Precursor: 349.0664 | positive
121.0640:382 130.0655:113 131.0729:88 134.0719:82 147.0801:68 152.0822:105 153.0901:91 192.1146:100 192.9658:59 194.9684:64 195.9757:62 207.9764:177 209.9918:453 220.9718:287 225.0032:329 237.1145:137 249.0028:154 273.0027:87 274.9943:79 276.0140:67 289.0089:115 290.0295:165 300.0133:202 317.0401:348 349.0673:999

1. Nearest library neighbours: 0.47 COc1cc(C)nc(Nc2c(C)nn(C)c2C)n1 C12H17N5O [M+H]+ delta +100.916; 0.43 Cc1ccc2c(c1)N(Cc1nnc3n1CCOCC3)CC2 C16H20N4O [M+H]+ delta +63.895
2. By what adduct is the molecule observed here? [M+H]+
3. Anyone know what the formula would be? C15H17BrN4O
4. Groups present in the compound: methoxy, pyridine, pyrrolidine, pyrimidine, aryl bromide
5. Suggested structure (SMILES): COCc1cc(N2CCCC2c2cncc(Br)c2)ncn1
6. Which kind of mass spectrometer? Bruker timsTOF Pro 2
7. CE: 40 eV
8. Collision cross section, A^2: 175.8
